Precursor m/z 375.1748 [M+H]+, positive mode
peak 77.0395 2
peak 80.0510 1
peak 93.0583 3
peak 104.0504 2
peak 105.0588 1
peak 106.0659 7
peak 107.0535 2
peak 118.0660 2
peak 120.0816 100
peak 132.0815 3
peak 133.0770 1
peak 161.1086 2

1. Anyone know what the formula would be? C20H26N2O3S
2. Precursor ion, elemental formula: C20H27N2O3S+
3. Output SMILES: c1cnccc1C1CCN(S(=O)(=O)c2ccc(OC(C)C)c(C)c2)CC1
4. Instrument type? Bruker timsTOF Pro 2
5. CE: 60 eV
6. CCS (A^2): 198.7
